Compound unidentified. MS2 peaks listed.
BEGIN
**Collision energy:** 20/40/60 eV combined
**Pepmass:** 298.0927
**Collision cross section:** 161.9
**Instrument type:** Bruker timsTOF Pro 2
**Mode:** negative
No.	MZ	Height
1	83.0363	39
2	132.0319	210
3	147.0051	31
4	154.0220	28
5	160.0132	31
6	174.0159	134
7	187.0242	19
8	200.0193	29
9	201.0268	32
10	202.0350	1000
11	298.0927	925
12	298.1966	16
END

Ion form [M-H]-; neutral M computed as 298.0927 + 1.0073 = 299.1000.
Of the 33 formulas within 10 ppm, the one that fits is C12H12F3N5O (+1.9 ppm, RDBE 8).
Key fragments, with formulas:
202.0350 C6H3F3N5-, loss of C6H8O
132.0319 C5H2N5-, loss of C7H9F3O
Portions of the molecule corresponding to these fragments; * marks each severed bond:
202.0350 *Nc1cc(C(F)(F)F)nc2ncnn12
132.0319 *Nc1cc(*)nc2ncnn12
The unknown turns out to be [(1R,4S)-4-{[5-(trifluoromethyl)-[1,2,4]triazolo[1,5-a]pyrimidin-7-yl]amino}cyclopent-2-en-1-yl]methanol; its formula is C12H12F3N5O and its SMILES is OCC1C=CC(Nc2cc(C(F)(F)F)nc3ncnn23)C1.
